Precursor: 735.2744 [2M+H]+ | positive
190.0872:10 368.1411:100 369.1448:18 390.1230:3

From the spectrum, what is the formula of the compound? C20H18FN3O3. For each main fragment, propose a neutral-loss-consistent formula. 368.1411 C20H19FN3O3+. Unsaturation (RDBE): 13. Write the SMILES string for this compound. CC(NC(=O)c1cc2cc(F)ccc2[nH]1)c1cccc(N2CCOC2=O)c1. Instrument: Bruker timsTOF Pro 2. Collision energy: 20 eV. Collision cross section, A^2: 252.2.
